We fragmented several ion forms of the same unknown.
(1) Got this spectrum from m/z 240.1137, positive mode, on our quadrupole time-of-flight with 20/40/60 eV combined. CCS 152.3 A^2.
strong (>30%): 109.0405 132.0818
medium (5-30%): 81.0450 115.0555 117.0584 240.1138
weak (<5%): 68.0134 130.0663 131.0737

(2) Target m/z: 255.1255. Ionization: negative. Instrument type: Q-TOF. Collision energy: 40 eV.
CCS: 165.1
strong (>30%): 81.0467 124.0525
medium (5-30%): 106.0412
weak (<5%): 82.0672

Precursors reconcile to 256.1330 from 240.1137 as [M+H-NH3]+; 256.1328 from 255.1255 as [M-H]-.
Q: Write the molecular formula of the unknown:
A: C14H16N4O
Q: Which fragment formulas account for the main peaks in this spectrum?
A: from the [M-H]- precursor, 124.0525 C5H6N3O-, 106.0412 C5H4N3-, 81.0467 C4H5N2-
Q: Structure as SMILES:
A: Cc1[nH]cnc1C(=O)NC1Cc2ccccc2C1N
